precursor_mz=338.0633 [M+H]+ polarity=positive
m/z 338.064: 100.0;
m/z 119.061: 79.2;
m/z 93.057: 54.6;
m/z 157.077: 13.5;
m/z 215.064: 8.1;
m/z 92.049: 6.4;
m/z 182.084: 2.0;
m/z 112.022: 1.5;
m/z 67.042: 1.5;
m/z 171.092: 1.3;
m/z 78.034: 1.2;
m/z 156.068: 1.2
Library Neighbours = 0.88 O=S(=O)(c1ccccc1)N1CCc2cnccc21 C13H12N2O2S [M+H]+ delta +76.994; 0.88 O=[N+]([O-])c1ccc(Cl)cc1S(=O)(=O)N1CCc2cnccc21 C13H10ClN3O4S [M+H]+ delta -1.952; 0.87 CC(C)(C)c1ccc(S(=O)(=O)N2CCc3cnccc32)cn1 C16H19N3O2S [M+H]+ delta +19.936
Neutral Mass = 337.0555
Formula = C14H15N3O3S2
Groups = amide; sulfonamide; pyridine; thiophene
Smiles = CC(=O)NCc1ccc(S(=O)(=O)N2CCc3cnccc32)s1
Instrument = Bruker timsTOF Pro 2
Collision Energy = 20/40/60 eV combined
Ccs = 173.6
